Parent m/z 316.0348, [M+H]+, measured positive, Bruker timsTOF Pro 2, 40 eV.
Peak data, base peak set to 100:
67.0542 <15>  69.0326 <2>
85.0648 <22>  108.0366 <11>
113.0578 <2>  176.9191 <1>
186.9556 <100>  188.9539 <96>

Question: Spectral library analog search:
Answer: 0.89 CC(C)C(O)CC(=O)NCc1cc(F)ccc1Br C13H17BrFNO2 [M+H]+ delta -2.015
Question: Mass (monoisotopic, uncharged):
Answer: 315.0270
Question: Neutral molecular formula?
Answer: C13H15BrFNO2
Question: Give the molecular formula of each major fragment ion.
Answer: 186.9556 C7H5BrF+; 85.0648 C5H9O+; 67.0542 C5H7+
Question: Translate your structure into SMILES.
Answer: O=C(NCc1ccc(Br)c(F)c1)C1CCOCC1
Question: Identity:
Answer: N-[(4-bromo-3-fluorophenyl)methyl]oxane-4-carboxamide
